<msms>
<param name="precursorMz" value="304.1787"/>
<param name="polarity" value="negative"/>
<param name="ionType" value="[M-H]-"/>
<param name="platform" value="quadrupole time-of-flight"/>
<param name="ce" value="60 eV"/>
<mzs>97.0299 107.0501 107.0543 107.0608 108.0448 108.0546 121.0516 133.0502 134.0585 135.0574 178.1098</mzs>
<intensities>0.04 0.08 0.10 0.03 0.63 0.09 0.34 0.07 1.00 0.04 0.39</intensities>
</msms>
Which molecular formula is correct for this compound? C15H23N5O2. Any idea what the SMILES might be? CC1CC(C(=O)Nc2cnc(N3CCNCC3)nc2)C(C)O1.
